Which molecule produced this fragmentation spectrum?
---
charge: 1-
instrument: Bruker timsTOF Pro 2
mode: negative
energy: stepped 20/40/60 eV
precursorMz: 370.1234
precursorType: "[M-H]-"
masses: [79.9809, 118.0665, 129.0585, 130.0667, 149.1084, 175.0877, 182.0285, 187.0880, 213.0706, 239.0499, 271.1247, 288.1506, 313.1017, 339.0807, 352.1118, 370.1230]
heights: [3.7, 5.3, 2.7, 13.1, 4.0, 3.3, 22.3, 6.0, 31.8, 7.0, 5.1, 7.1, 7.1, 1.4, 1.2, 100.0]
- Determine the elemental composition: C19H21N3O3S
- What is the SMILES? Cc1ccc2cc(C(=O)N(C)C(C)c3cccc(S(N)(=O)=O)c3)[nH]c2c1
